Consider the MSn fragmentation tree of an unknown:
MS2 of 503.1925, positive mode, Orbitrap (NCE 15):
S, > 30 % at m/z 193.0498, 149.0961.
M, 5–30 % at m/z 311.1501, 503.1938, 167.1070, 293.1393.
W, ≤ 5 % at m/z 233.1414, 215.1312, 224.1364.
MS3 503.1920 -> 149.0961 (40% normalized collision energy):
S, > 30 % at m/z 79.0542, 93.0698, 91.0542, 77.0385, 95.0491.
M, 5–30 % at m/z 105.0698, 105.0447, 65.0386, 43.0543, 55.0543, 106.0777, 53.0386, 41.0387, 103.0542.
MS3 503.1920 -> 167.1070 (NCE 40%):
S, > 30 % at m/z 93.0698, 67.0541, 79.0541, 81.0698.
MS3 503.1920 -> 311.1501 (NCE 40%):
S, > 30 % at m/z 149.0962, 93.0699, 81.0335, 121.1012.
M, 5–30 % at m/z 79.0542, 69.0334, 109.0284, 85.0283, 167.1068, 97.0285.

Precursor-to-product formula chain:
C26H31O10+ -(C16H18O9)-> C10H13O+
C26H31O10+ -(C16H16O8)-> C10H15O2+
C26H31O10+ -(C10H8O4)-> C16H23O6+
Adduct	[M+H-H2O]+
Formula	C26H32O11
Smiles	Cc1cc(=O)c2c(O)cc(OC3OC(COC(=O)C4=CCC(C(C)(C)O)CC4)C(O)C(O)C3O)cc2o1
Name	cypellocarpin C
